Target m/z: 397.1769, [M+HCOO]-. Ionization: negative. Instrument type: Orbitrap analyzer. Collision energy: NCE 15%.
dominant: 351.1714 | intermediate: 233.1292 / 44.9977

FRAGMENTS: 351.1714 C21H23N2O3-; 233.1292 C13H17N2O2-
FORMULA: C21H24N2O3
SMILES: CC(NC(=O)C1CCCN1C(=O)Cc1ccccc1)c1cccc(O)c1
